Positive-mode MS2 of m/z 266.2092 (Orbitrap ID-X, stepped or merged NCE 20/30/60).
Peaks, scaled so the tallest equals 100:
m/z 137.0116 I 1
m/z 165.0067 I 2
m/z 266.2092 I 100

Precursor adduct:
[M+Na]+
Which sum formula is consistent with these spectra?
C14H29NO2
Which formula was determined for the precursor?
C14H29NNaO2+
